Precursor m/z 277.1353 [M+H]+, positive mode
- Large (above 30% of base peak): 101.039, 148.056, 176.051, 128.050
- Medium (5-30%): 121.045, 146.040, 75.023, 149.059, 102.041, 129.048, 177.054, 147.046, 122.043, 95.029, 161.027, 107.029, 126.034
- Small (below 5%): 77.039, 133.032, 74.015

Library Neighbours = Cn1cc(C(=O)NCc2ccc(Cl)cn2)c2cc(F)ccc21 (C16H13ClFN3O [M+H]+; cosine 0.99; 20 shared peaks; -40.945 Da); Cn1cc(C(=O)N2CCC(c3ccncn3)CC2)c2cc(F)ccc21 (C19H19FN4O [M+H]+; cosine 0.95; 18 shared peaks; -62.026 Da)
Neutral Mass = 276.1274
Candidate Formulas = C8H17FN8S (-0.2 ppm), C6H19F2N6O2P (+1.8 ppm), C15H17FN2O2 (+2.2 ppm), C8H14F2N8O (+7.8 ppm); 19 CHNOPSFCl formulas within 10 ppm
Formula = C15H17FN2O2
Fragments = 176.051 C10H7FNO+, 161.027 C9H4FNO+, 148.056 C9H7FN+, 146.040 C9H5FN+, 128.050 C9H6N+
Smiles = CCOC1CN(C(=O)c2cn(C)c3ccc(F)cc23)C1
Instrument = Bruker timsTOF Pro 2
Collision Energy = 60 eV
Ccs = 164.1
